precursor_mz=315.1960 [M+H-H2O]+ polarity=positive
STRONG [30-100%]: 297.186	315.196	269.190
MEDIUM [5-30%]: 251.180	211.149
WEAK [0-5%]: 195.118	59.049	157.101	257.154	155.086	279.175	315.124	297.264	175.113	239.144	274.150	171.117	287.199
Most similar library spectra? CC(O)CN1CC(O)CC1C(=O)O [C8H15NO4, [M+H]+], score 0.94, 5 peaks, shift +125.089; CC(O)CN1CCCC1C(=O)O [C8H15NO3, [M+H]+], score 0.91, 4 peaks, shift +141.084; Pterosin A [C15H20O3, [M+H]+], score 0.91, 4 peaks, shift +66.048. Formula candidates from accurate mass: C11H22F2N10 (-1.2 ppm), C20H28O4 (+1.6 ppm), C10H26F2N6O4 (+2.8 ppm), C18H33FS2 (-4.5 ppm); 12 CHNOPSFCl formulas within 5 ppm. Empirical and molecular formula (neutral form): C20H28O4. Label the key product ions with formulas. 297.186 C20H25O2+, 269.190 C19H25O+, 251.180 C19H23+, 211.149 C16H19+. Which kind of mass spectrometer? Orbitrap ID-X. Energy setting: 20% (normalized).
